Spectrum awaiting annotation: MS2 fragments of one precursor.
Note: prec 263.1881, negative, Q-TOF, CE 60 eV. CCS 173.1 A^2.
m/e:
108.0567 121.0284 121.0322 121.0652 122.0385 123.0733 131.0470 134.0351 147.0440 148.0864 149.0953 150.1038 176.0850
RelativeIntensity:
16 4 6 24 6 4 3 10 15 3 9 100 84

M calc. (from [M-H]-): 263.1881 + 1.0073 = 264.1954 Da
There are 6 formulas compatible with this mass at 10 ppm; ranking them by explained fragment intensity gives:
C14H24N4O +1.4 ppm, 92%
C7H21FN10 +7.2 ppm, 48%
C11H25FN4O2 -2.9 ppm, 32%
C12H29N2O2P -4.9 ppm, 32%
Anyone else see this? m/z 176.0850 fits C9H10N3O- from C14H24N4O but nothing from C7H21FN10.
C14H24N4O explains the most fragment signal, so it is taken as the formula (+1.4 ppm, 5 rings plus double bonds).
My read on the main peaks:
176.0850 C9H10N3O-, loss of C5H13N
150.1038 C8H12N3-, loss of C6H11NO
147.0440 C7H5N3O-, loss of C7H18N
134.0351 C6H4N3O-, loss of C8H19N
108.0567 C5H6N3-, loss of C9H17NO
Observed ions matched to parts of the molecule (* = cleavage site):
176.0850 *C(=O)Nc1cc(C2CCCC2)[nH]n1
150.1038 *Nc1cc(C2CCCC2)[nH]n1
The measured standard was N-(5-cyclopentyl-1H-pyrazol-3-yl)-2-(diethylamino)acetamide (C14H24N4O), SMILES CCN(CC)CC(=O)Nc1cc(C2CCCC2)[nH]n1.
